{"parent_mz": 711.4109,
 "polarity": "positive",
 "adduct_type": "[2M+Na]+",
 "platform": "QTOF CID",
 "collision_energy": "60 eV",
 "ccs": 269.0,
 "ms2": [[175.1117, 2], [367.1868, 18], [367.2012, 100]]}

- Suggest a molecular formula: C20H28N2O3
- RDBE: 8
- Key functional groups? amide, tertiary amine, benzene ring, morpholine, pyrrolidine
- Annotation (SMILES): Cc1ccccc1C1(C(=O)N2CC3OCCN(C)C3C2)CCOCC1
